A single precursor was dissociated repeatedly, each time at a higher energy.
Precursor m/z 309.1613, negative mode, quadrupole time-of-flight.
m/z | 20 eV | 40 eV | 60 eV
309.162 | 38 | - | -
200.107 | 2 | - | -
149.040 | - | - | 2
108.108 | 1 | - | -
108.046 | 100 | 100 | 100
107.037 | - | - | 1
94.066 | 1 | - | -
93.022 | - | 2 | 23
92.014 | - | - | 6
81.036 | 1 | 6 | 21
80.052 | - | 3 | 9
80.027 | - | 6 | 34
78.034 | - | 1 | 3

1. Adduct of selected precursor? [M-H]-
2. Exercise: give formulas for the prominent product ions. 108.046 C6H6NO-; 93.022 C5H3NO-
3. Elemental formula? C19H22N2O2
4. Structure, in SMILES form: c1cc(C(=O)NC(c2ccccc2)C2CCCC2)n(C)c(=O)c1
5. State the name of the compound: N-[cyclopentyl(phenyl)methyl]-1-methyl-6-oxo-1,6-dihydropyridine-2-carboxamide
